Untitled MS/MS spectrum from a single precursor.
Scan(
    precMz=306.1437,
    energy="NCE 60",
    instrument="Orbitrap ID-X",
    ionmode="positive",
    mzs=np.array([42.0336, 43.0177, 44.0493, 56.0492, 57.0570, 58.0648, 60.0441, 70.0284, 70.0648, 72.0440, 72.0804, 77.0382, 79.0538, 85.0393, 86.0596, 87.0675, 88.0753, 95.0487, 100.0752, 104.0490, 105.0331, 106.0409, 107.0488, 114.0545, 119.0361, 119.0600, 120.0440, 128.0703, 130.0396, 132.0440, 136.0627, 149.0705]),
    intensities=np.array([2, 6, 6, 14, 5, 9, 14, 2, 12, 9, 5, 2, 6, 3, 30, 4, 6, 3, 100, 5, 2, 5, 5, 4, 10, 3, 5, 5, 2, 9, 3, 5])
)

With [M+H]+ as the ion type, we get M = 306.1437 - 1.0073 = 305.1364.
5 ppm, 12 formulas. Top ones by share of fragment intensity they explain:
C9H20N7O3P -0.3 ppm, 96%
C13H21F2N3OS -3.0 ppm, 93%
C15H19N3O4 -3.7 ppm, 100%
C13H18F3N3O2 +4.3 ppm, 96%
Consensus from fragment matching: C15H19N3O4 (-3.7 ppm error, RDBE 8).
Breaking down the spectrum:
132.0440 C8H6NO+, loss of C7H14N2O3
119.0361 C7H5NO+, loss of C8H15N2O3
100.0752 C5H10NO+, loss of C10H10N2O3; methylene-morpholinium
86.0596 C4H8NO+, loss of C11H12N2O3
72.0440 C3H6NO+, loss of C12H14N2O3
70.0648 C4H8N+, loss of C11H12N2O4
60.0441 C2H6NO+, loss of C13H14N2O3
58.0648 C3H8N+, loss of C12H12N2O4
56.0492 C3H6N+, loss of C12H14N2O4
Identified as CC(=O)NN=Cc1ccc(OCC(=O)N2CCOCC2)cc1 (molecular formula C15H19N3O4).
